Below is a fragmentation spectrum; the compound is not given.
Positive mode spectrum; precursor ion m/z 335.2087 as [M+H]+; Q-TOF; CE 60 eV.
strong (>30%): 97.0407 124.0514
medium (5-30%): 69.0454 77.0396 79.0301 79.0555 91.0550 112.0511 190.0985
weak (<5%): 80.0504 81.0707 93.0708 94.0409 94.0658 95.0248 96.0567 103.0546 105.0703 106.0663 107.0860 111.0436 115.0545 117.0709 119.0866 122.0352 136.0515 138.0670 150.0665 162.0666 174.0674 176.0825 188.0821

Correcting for [M+H]+, the parent compound comes out at 335.2087 - 1.0073 = 334.2014 Da.
Mass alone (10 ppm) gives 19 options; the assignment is C17H26N4O3, error +2.8 ppm, RDBE 7.
My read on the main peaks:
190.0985 C10H12N3O+, loss of C7H15NO2
124.0514 C5H6N3O+, loss of C12H21NO2
97.0407 C4H5N2O+, loss of C13H22N2O2
93.0708 C7H9+, loss of C10H18N4O3
91.0550 C7H7+, loss of C10H20N4O3
79.0555 C6H7+, loss of C11H20N4O3
79.0301 C4H3N2+, loss of C13H24N2O3
77.0396 C6H5+, loss of C11H22N4O3
69.0454 C3H5N2+, loss of C14H22N2O3
Substructure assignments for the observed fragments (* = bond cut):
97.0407 *Oc1nccnc1*
79.0301 *c1nccnc1*
Pretty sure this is (2R,3S)-2-{1-[3-(propan-2-yloxy)pyrazin-2-yl]piperidin-4-yl}oxolane-3-carboxamide, C17H26N4O3, SMILES CC(C)Oc1nccnc1N1CCC(C2OCCC2C(N)=O)CC1.
